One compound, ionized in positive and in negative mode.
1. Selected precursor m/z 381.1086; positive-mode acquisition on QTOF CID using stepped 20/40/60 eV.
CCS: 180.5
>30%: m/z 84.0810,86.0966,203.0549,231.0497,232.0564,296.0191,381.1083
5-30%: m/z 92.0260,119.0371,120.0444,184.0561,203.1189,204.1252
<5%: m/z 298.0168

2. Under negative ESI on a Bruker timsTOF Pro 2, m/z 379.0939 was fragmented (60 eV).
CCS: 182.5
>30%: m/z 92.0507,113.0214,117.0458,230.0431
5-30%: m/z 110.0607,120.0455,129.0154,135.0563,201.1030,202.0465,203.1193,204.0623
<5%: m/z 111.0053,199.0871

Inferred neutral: 380.1013 from 381.1086 as [M+H]+, 380.1012 from 379.0939 as [M-H]-
1. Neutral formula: C18H18F2N2O3S
2. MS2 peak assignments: from the [M-H]- precursor, 203.1193 C12H15N2O-; 135.0563 C7H7N2O-; 117.0458 C7H5N2-; 113.0214 C6H3F2-; 92.0507 C6H6N-
3. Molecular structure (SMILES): O=C(c1ccccc1NS(=O)(=O)c1ccc(F)cc1F)N1CCCCC1
